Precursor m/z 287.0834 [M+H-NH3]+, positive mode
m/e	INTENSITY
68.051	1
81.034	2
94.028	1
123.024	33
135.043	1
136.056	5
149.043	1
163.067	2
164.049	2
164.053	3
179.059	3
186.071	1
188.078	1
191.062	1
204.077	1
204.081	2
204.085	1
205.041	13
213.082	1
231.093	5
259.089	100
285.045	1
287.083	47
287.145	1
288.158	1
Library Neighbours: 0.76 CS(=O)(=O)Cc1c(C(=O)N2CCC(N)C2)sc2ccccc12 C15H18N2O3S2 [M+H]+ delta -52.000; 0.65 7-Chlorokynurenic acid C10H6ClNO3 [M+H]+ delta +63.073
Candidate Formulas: C15H14FN3O3 (+2.5 ppm), C9H15FN7O2P (+5.9 ppm), C10H17N5O4S (+8.4 ppm), C13H14ClN7 (+9.1 ppm), C9H19ClFN3O5 (+9.7 ppm); 46 CHNOPSFCl formulas within 10 ppm
Formula: C15H14FN3O3
Fragments: 259.089 C14H12FN2O2+, 205.041 C10H6FN2O2+, 136.056 C8H7FN+
Neutral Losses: CO (carbon monoxide) to 259.089
Smiles: c1ccc(-c2cc(NC(=O)C3CCC3C(N)=O)no2)cc1F
Name: N1-[5-(3-fluorophenyl)-1,2-oxazol-3-yl]cyclobutane-1,2-dicarboxamide
Instrument: Bruker timsTOF Pro 2
Collision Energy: 20 eV
Ccs: 161.8
